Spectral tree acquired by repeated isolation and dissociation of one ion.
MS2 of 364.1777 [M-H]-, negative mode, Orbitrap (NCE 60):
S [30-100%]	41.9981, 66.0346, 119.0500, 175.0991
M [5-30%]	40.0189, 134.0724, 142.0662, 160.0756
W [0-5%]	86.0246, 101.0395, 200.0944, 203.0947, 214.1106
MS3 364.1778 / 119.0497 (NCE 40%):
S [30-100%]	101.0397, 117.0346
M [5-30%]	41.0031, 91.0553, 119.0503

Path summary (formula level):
C20H22N5O2-, minus C12H15N5O gives C8H7O-
Which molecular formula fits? C20H23N5O2
Can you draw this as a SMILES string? c1ccccc1C1CN(C(=O)c2cc(-c3c(C)nn(C)c3C)n[nH]2)CCO1
